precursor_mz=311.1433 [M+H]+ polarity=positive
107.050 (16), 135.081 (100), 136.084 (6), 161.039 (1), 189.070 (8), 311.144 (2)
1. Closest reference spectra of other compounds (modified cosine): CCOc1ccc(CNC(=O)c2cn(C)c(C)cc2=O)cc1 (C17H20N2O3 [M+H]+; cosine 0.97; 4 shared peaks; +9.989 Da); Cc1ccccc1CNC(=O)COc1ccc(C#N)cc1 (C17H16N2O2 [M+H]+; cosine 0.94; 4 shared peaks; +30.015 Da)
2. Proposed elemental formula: C15H22N2O3S
3. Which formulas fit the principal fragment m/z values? 135.081 C9H11O+; 107.050 C7H7O+
4. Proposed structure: CCOc1ccc(CNS(=O)(=O)N2CC3CCC2C3)cc1
5. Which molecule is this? N-[(4-ethoxyphenyl)methyl]-2-azabicyclo[2.2.1]heptane-2-sulfonamide
6. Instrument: Bruker timsTOF Pro 2
7. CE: 20 eV
8. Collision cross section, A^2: 164.3
